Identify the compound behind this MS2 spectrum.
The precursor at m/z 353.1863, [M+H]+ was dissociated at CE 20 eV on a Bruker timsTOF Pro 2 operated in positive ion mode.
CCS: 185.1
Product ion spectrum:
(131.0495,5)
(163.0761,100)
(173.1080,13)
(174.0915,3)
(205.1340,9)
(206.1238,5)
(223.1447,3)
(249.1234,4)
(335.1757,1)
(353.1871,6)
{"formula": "C21H24N2O3", "name": "1-(4-methoxy-3,5-dimethylbenzoyl)-7-phenyl-1,4-diazepan-5-one", "smiles": "COc1c(C)cc(C(=O)N2CCNC(=O)CC2c2ccccc2)cc1C"}
